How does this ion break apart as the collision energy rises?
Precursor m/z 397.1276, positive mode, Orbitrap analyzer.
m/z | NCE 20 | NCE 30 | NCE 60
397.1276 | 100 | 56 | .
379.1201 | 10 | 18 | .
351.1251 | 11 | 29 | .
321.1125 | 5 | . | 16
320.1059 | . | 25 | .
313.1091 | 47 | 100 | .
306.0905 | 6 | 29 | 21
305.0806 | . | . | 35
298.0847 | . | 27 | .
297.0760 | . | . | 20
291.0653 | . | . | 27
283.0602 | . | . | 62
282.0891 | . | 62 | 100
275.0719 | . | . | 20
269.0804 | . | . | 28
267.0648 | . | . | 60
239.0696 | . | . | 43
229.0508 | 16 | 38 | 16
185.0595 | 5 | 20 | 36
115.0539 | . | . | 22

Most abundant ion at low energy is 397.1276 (C22H21O7+); at high energy it is 282.0891 (C17H14O4+).
adduct	[M+H-H2O]+
fragments	379.1201 C22H19O6+, 351.1251 C21H19O5+, 321.1125 C20H17O4+, 320.1059 C20H16O4+, 313.1091 C18H17O5+, 306.0905 C19H14O4+, 305.0806 C19H13O4+, 298.0847 C17H14O5+
formula	C22H22O8
class	Podophyllotoxins
np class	Shikimates and Phenylpropanoids; Lignans; Arylnaphthalene and aryltetralin lignans
smiles	O1COc2cc3c(cc21)C(c1cc(OC)c(OC)c(OC)c1)C1C(=O)OCC1C3O
name	(-)-epipodophyllotoxin
reported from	Sinopodophyllum hexandrum, Podophyllum peltatum, among others
